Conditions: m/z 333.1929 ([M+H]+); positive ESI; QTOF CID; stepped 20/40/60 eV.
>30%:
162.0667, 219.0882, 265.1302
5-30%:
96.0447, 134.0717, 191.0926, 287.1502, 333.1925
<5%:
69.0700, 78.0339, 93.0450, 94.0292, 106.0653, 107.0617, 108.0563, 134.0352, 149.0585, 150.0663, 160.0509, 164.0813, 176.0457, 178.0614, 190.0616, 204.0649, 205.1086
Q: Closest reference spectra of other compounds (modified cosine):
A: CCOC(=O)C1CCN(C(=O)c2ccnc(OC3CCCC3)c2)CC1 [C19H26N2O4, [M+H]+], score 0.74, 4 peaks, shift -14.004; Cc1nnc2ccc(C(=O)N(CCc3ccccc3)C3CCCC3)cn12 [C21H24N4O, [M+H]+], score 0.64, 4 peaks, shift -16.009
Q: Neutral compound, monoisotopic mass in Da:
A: 332.1848
Q: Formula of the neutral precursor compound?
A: C17H24N4O3
Q: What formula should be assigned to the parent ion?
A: C17H25N4O3+
Q: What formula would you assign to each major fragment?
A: 287.1502 C15H19N4O2+, 265.1302 C12H17N4O3+, 219.0882 C10H11N4O2+, 162.0667 C8H8N3O+, 134.0717 C7H8N3+
Q: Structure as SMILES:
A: CCOC(=O)c1c(C)nn2c(=O)cc(CN(C)C(C)C3CC3)[nH]c12
